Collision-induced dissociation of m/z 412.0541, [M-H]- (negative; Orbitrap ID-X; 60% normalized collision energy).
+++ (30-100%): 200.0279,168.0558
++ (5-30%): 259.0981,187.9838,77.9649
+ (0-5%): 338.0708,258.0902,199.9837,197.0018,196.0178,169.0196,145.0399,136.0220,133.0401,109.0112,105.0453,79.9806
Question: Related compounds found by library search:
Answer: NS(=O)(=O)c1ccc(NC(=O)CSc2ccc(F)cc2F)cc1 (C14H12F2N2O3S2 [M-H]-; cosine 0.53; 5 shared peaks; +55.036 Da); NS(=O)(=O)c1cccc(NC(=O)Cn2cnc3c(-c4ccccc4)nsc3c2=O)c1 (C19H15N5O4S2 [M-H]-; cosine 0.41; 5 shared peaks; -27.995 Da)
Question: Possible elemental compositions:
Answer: C18H15N5O3S2 (-0.6 ppm), C21H11F4N3S (+1.0 ppm), C20H16ClF4NS (-3.5 ppm), C18H18ClF2N3S2 (+3.6 ppm), C15H13F6N3O2S (-4.6 ppm); 119 CHNOPSFCl formulas within 5 ppm
Question: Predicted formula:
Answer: C18H15N5O3S2
Question: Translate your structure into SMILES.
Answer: NS(=O)(=O)c1ccc(NC(=O)CSc2nnc3ccc4ccccc4n23)cc1
